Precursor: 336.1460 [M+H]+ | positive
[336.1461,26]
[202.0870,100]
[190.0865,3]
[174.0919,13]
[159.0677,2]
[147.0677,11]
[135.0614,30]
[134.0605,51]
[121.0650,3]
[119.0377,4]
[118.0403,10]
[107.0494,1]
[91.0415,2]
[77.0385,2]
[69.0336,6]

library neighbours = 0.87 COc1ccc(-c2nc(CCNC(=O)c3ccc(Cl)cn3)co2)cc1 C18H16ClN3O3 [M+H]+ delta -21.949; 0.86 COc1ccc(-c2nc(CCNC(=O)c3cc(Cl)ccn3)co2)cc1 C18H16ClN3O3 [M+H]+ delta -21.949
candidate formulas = C18H17N5O2 (+1.5 ppm), C10H18F5N5O2 (+2.0 ppm), C15H27ClNO3P (-8.9 ppm); 48 CHNOPSFCl formulas within 10 ppm
formula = C18H17N5O2
fragments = 202.0870 C12H12NO2+; 174.0919 C11H12NO+; 147.0677 C7H7N4+; 134.0605 C8H8NO+; 118.0403 C6H4N3+
smiles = COc1ccc(-c2nc(CCNc3ncnc4[nH]ccc34)co2)cc1
name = N-{2-[2-(4-methoxyphenyl)-1,3-oxazol-4-yl]ethyl}-7H-pyrrolo[2,3-d]pyrimidin-4-amine
instrument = Bruker timsTOF Pro 2
collision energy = stepped 20/40/60 eV
ccs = 179.1
